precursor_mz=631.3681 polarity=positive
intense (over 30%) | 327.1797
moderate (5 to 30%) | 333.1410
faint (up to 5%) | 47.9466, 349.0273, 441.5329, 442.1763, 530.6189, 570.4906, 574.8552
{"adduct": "[2M+Na]+", "neutral_mass": "304.1899", "formula": "C16H24N4O2", "instrument": "Bruker timsTOF Pro 2", "collision_energy": "20 eV", "ccs": "243.1"}
